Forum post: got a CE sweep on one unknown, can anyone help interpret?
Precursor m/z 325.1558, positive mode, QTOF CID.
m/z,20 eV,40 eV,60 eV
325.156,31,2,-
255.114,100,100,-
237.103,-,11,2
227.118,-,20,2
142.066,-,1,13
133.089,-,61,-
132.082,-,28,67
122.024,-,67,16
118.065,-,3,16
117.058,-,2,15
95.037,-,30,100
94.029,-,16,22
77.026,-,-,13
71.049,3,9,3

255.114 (C15H15N2O2+) is most intense at low collision energy but is overtaken by 95.037 (C5H5NO+) at high collision energy.
{"adduct": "[M+H]+", "fragments": "255.114 C15H15N2O2+; 237.103 C15H13N2O+; 227.118 C14H15N2O+; 142.066 C10H8N+; 133.089 C9H11N+; 132.082 C9H10N+; 122.024 C6H4NO2+; 118.065 C8H8N+", "formula": "C19H20N2O3", "smiles": "Cc1cccc2c1CCN2C(=O)c1ccnc(OC2CCOC2)c1"}
